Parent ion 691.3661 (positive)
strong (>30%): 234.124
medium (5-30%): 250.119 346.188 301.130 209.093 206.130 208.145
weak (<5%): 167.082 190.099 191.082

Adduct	[2M+H]+
Formula	C17H23N5O3
Smiles	CCN1C(=O)CC(C(=O)Nc2c(C)noc2C)C1c1cnn(C)c1C
Instrument	Bruker timsTOF Pro 2
Collision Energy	40 eV
Ccs	255.0
